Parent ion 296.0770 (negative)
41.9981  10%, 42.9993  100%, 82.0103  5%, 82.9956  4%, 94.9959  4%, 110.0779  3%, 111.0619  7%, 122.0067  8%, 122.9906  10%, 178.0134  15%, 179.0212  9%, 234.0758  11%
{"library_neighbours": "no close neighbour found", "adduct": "[M-H]-", "formula": "C12H16BNO5S", "fragments": "234.0758 C11H13BNO2S-, 179.0212 C7H6BNO2S-, 178.0134 C7H5BNO2S-, 122.9906 C6H3OS-, 122.0067 C6H4NS-, 111.0619 C5H8BO2-, 42.9993 BO2-, 41.9981 CNO-", "groups": "carboxylic acid, amide, thiophene", "smiles": "N(C(=O)Cc1cccs1)C1CCC(CC(=O)O)OB1O", "name": "Vaborbactam", "instrument": "Orbitrap ID-X", "collision_energy": "NCE 60"}
